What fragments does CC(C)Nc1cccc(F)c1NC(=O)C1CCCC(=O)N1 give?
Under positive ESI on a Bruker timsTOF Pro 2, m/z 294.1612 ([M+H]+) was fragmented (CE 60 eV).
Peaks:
70.0661 32
80.0503 20
83.0297 25
98.0605 100
107.0612 51
110.0404 39
117.0442 15
127.0667 55
137.0512 67
174.0594 54
175.0666 37
189.0821 35
